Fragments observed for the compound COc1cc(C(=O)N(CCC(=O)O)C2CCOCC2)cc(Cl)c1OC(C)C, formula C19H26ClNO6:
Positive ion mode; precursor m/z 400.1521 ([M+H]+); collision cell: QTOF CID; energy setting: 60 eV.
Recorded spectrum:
>30% at m/z 157.006 [C7H6ClO2+] 185.000 [C8H6ClO3+].
5-30% at m/z 129.011 [C6H6ClO+] 141.983.
<5% at m/z 79.019 [C5H3O+] 93.035 [C6H5O+] 94.042 101.015 111.000 [C6H4Cl+].
CCS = 196.3
